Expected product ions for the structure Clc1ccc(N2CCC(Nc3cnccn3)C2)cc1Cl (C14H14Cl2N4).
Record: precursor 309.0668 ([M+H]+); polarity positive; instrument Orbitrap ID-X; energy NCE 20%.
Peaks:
- >30%: 96.0552 [C4H6N3+]	212.0027 [C10H8Cl2N+]	214.0186 [C10H10Cl2N+]	309.0669 [C14H15Cl2N4+]
- 5-30%: 98.0708	148.0865 [C8H10N3+]
- <5%: 136.0865 [C7H10N3+]
